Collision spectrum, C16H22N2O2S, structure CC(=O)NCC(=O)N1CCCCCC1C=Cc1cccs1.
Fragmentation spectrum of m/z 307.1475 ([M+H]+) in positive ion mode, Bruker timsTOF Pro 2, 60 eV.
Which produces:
strong (>30%): 97.0110 123.0269 [C7H7S+]
medium (5-30%): 77.0391 [C6H5+] 79.0546 [C6H7+] 81.0702 [C6H9+] 91.0542 98.0968 [C6H12N+] 105.0698 [C8H9+] 111.0264 [C6H7S+] 115.0546 134.0192 [C8H6S+] 135.0268 [C8H7S+] 147.0268 [C9H7S+] 149.0421 [C9H9S+]
weak (<5%): 137.0419 [C8H9S+]
Collision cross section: 166.8
